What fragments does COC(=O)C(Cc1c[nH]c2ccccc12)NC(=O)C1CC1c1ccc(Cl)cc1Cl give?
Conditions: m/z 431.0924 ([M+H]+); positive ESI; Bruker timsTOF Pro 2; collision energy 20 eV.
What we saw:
| m/z | rel. int. | ion |
|---|---|---|
| 371.0716 | 100 | C20H17Cl2N2O+ |
| 219.1136 | 53 | C12H15N2O2+ |
| 202.0870 | 52 | C12H12NO2+ |
| 431.0924 | 28 | C22H21Cl2N2O3+ |
| 159.0922 | 20 | C10H11N2+ |
| 212.9874 | 18 | C10H7Cl2O+ |
| 399.0661 | 17 | C21H17Cl2N2O2+ |
| 130.0653 | 10 | C9H8N+ |
CCS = 195.8
